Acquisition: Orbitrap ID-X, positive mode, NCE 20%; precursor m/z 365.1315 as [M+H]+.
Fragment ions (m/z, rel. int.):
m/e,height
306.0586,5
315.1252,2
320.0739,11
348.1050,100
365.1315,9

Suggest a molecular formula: C21H20N2O2S. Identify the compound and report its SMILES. Cc1cc(O)c(-c2ccc(C(C)CN)cc2)c2c1[nH]c(=O)c1sccc12.
